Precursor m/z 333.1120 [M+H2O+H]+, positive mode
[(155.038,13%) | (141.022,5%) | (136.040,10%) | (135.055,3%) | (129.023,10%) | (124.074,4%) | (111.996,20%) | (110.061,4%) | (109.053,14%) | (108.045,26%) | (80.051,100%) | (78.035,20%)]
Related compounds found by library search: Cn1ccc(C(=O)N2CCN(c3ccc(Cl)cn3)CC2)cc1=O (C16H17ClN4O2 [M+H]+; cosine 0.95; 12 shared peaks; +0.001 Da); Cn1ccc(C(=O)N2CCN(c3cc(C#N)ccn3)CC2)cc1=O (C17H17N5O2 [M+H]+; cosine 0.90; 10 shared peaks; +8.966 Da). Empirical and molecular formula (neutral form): C13H18N2O5S. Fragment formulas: 136.040 C7H6NO2+, 135.055 C7H7N2O+, 110.061 C6H8NO+, 108.045 C6H6NO+, 80.051 C5H6N+, 78.035 C5H4N+. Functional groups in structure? carboxylic acid, amide, sulfone, pyridine. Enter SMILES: CC(C)N(CCS(C)(=O)=O)C(=O)c1ccc(C(=O)O)nc1. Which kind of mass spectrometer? Bruker timsTOF Pro 2. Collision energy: 60 eV. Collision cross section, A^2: 172.5.
